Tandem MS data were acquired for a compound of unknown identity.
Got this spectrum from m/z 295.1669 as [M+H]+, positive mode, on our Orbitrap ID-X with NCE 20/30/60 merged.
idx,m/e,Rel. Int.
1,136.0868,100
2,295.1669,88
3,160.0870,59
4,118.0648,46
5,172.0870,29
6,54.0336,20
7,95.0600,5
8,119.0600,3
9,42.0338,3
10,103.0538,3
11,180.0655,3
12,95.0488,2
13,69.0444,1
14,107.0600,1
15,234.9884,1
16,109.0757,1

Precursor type [M+H]+; M(neutral) = 295.1669 - 1.0073 = 294.1596 Da.
11 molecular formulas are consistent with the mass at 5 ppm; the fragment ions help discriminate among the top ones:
C16H18N6 +1.1 ppm, 98%
C8H19F5N6 +1.7 ppm, 11%
C13H19FN6O -2.8 ppm, 99%
C8H22N8O2S +3.3 ppm, 12%
Rather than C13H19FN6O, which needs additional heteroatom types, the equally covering C16H18N6 is selected (+1.1 ppm, RDBE 11).
Fragments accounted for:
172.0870 C10H10N3+, loss of C6H9N3
160.0870 C9H10N3+, loss of C7H9N3
136.0868 C7H10N3+, loss of C9H9N3
95.0600 C5H7N2+, loss of C11H12N4
Q: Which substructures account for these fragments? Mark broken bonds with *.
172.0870 *Cc1nnc(-c2ccccc2)n1C
160.0870 *c1nnc(-c2ccccc2)n1C
136.0868 *CNc1cc(C)nc(C)n1
The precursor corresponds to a C16H18N6 species with structure Cc1cc(NCc2nnc(-c3ccccc3)n2C)nc(C)n1.
